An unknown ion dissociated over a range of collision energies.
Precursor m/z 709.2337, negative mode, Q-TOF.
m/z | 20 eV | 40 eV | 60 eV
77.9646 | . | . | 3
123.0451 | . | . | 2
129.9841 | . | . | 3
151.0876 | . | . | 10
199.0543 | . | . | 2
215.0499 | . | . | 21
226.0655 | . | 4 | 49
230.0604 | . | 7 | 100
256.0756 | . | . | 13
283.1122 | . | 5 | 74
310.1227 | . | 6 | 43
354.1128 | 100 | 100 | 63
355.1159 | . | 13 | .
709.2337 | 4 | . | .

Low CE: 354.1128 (C15H20N3O5S-) most intense. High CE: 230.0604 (C8H12N3O3S-) most intense.
What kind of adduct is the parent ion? [2M-H]-. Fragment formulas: 354.1128 C15H20N3O5S-, 310.1227 C14H20N3O3S-, 256.0756 C10H14N3O3S-, 230.0604 C8H12N3O3S-, 226.0655 C9H12N3O2S-, 151.0876 C8H11N2O-. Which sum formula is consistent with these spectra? C15H21N3O5S. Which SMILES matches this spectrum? CC1C2CN(S(=O)(=O)c3cnn(C4CCOCC4)c3)C1(C(=O)O)C2.
